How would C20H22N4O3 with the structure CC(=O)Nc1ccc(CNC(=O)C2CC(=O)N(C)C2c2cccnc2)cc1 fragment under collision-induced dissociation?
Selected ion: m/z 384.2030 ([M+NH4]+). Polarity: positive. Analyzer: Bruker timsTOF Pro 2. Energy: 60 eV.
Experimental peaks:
# >30%
135.0554 [C7H7N2O+]; 109.0764 [C6H9N2+]; 92.0494 [C6H6N+]; 81.0697; 98.0965
# 5-30%
80.0496 [C5H6N+]; 93.0570 [C6H7N+]; 153.0672 [C7H9N2O2+]; 79.0544 [C6H7+]; 77.0388 [C6H5+]; 65.0389
# <5%
152.0837; 77.0358
CCS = 189.1
